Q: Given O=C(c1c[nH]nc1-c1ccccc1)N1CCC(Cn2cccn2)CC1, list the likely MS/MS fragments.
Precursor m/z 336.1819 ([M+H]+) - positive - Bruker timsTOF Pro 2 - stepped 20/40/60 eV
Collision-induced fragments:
77.0392:4[C6H5+] 98.0969:33[C6H12N+] 115.0547:2 116.0497:8[C8H6N+] 144.0446:16 166.1344:32[C9H16N3+] 171.0556:100[C10H7N2O+] 192.1140:2[C10H14N3O+] 336.1825:11[C19H22N5O+]
